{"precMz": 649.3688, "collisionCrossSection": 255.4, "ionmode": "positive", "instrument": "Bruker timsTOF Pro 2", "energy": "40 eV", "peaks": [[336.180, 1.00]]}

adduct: [2M+Na]+
formula: C17H23N5O
fragments: 336.180 C17H23N5NaO+
